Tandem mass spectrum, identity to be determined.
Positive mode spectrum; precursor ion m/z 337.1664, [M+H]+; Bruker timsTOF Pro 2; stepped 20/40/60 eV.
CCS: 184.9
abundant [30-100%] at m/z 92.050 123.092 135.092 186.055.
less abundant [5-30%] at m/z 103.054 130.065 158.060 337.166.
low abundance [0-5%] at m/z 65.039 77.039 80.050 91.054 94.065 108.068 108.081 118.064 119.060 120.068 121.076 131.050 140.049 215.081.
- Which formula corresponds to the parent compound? C19H20N4O2
- Structural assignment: C(NC(=O)c1ccc(-c2ccco2)nc1C)c1cccnc1N(C)C
